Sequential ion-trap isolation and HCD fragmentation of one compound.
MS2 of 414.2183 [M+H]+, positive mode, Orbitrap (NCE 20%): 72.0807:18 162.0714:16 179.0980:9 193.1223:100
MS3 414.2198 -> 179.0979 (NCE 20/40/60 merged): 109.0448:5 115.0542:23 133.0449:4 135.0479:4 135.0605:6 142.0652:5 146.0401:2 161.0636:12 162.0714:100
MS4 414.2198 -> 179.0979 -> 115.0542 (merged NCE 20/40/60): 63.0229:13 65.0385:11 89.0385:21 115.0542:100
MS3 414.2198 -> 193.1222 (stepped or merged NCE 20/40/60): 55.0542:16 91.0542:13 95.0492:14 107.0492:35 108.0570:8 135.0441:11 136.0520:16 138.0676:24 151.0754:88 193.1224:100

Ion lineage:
C23H29FN3O3+ -(C13H17NO3)-> C10H12FN2+ -(CH5FN2)-> C9H7+
C23H29FN3O3+ -(C11H12FN3O)-> C12H17O2+
What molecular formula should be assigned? C23H28FN3O3
Any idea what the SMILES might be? O(C)c1cc(C(NC(=O)NCCc2c[nH]c3ccc(F)cc23)C(C)C)ccc1OC
